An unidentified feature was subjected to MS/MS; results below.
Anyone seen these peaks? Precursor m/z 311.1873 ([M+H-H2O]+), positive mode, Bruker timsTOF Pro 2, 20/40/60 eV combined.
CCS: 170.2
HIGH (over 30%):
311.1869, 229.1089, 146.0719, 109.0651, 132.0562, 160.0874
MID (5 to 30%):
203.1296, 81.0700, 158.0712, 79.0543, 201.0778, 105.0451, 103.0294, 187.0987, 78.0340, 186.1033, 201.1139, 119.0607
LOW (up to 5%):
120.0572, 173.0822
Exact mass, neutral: 328.1899
Which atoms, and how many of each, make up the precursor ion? C18H23N4O+
Which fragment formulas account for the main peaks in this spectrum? 229.1089 C12H13N4O+, 146.0719 C8H8N3+, 109.0651 C7H9O+
Calculated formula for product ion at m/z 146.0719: C8H8N3+
Which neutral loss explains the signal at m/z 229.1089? C6H10
Best-fit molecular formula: C18H24N4O2
What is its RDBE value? 9
Structural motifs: amide, alcohol, nitrile, pyridine
Q: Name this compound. 2-[4-(3-cyclopropyl-3-hydroxybutanoyl)-1,4-diazepan-1-yl]pyridine-3-carbonitrile
SMILES: CC(O)(CC(=O)N1CCCN(c2ncccc2C#N)CC1)C1CC1
